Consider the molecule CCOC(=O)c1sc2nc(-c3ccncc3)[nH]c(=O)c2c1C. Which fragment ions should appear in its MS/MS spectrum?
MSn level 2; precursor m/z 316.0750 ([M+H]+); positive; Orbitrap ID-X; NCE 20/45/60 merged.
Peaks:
intense, above 30% of base peak | 288.044 [C13H10N3O3S+] 316.075 [C15H14N3O3S+]
moderate, 5-30% | 105.044 184.006 244.054 [C12H10N3OS+]
faint, below 5% | 121.039 140.016 160.039 216.065 242.038 [C12H8N3OS+]
